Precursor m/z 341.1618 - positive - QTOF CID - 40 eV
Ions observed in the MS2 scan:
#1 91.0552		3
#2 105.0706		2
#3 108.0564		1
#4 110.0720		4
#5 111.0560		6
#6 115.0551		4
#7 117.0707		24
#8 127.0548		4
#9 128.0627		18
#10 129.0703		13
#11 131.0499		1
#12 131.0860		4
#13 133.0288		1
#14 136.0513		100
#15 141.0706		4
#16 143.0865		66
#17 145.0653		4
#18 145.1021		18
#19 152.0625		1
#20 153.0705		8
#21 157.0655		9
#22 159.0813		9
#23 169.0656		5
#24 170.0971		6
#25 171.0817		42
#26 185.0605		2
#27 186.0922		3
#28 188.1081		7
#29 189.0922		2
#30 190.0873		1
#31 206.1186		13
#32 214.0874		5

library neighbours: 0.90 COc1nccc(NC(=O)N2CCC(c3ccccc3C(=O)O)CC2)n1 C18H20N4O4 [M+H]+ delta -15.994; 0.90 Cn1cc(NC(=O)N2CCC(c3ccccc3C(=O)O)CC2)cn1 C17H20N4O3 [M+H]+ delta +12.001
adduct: [M+H]+
candidate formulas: C13H23F3N4OS (+0.2 ppm), C11H26ClN6O2P (+0.5 ppm), C18H20N4O3 (+2.9 ppm), C15H24ClF3N2O (+4.7 ppm), C11H17FN10O2 (+7.4 ppm); 48 CHNOPSFCl formulas within 10 ppm
formula: C18H20N4O3
smiles: Cc1nnccc1NC(=O)N1CCC(c2ccccc2C(=O)O)CC1
